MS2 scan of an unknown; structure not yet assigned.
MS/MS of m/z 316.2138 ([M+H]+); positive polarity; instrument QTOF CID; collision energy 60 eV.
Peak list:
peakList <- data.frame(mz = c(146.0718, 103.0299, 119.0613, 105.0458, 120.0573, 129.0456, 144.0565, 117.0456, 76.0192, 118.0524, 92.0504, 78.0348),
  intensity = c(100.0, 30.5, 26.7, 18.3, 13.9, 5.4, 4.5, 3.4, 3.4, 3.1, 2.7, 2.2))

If [M+H]+ is correct, the neutral compound is 316.2138 - 1.0073 = 315.2065 Da.
Of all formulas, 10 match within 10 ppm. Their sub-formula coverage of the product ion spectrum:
C14H26FN5O2 -1.7 ppm, 9%
C17H25N5O +1.9 ppm, 45%
C15H30N3O2P -3.3 ppm, 4%
C14H29N5OS -8.7 ppm, 2%
Taking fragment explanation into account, C17H25N5O ranks highest (+1.9 ppm; RDBE 8).
The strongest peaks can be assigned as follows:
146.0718 C8H8N3+, loss of C9H18N2O
120.0573 C6H6N3+, loss of C11H20N2O
119.0613 C7H7N2+, loss of C10H19N3O
105.0458 C6H5N2+, loss of C11H21N3O
103.0299 C6H3N2+, loss of C11H23N3O
Assign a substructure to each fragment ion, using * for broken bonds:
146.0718 *CN(C)c1ccc(C#N)cn1
120.0573 *N(*)c1ccc(C#N)cn1
119.0613 *CN(C)c1ccc(*)cn1
105.0458 *c1ccc(C#N)cn1
Matched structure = 2-[(5-cyanopyridin-2-yl)(methyl)amino]-N-[(1-ethylpiperidin-3-yl)methyl]acetamide, C17H25N5O, CCN1CCCC(CNC(=O)CN(C)c2ccc(C#N)cn2)C1
